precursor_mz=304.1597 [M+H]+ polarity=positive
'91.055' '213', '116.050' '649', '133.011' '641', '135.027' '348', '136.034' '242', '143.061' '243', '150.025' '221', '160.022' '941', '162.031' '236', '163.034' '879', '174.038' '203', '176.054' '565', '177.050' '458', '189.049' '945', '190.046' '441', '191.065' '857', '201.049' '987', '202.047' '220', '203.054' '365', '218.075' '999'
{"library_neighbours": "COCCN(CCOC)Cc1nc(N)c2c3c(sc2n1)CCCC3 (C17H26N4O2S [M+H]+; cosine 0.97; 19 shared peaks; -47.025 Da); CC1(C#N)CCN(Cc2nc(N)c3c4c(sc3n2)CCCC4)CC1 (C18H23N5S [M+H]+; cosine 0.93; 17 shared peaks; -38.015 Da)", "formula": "C15H21N5S", "precursor_ion": "C15H22N5S+", "smiles": "Nc1nc(CN2CCNCC2)nc2sc3c(c12)CCCC3", "instrument": "Bruker timsTOF Pro 2", "collision_energy": "60 eV", "ccs": "256.4"}
